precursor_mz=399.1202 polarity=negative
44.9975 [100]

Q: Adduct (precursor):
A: [M+HCOO]-
Q: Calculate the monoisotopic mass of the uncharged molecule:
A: 354.1216
Q: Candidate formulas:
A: C19H18N2O5 (+1.2 ppm), C20H14N6O (-2.6 ppm), C17H23O6P (-3.5 ppm), C12H21ClF2N6S (+4.2 ppm), C14H27ClN2O2S2 (+4.9 ppm); 43 CHNOPSFCl formulas within 5 ppm
Q: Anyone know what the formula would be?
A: C19H18N2O5
Q: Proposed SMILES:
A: c1(OCC(O)COc2ccc3c(C)noc3c2)ccc2c(C)noc2c1
Q: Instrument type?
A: Orbitrap ID-X
Q: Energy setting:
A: NCE 20%
